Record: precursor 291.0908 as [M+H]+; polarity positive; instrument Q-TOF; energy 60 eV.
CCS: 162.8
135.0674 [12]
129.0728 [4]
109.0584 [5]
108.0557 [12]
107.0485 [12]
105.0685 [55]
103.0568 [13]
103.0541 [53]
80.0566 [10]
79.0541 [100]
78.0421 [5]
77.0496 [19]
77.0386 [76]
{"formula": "C13H14N4O2S", "diagnostic_ions": "77.0386 = phenyl", "groups": "nitrile, sulfonamide, benzene ring, pyrazole", "smiles": "Cc1cccc(CS(=O)(=O)Nc2[nH]nc(C)c2C#N)c1"}
